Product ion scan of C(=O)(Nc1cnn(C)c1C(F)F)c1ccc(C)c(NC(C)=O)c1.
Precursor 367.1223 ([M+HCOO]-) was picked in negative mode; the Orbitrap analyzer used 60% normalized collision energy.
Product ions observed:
{173.0714, 100} = C10H9N2O-;{211.0746, 23} = C12H9N3O-;{224.0460, 25};{226.0981, 28} = C13H12N3O-;{238.0858, 29};{239.0934, 45} = C13H11N4O-;{265.0726, 57} = C14H9N4O2-;{280.0961, 40}
